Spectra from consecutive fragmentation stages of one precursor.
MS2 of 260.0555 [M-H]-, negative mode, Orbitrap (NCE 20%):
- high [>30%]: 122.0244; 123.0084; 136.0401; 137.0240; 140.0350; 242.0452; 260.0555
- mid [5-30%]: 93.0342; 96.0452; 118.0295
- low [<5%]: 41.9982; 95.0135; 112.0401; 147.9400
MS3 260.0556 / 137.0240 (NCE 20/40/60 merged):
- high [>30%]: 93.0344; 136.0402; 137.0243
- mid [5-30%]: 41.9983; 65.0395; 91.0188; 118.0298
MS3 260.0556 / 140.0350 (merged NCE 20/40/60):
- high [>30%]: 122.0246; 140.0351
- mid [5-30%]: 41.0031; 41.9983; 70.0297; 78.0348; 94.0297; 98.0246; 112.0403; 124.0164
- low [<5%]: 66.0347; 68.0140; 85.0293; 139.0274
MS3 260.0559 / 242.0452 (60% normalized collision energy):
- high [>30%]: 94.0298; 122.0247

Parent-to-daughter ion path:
C13H10NO5-, minus C6H5NO2 gives C7H5O3-
C13H10NO5-, minus C7H4O2 gives C6H6NO3-
C13H10NO5-, minus H2O gives C13H8NO4-
Question: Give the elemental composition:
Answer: C13H11NO5
Question: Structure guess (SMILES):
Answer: O=C(NC1=CC(=O)C2OC2C1O)c1ccccc1O
Question: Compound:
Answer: (+)-DHMEQ
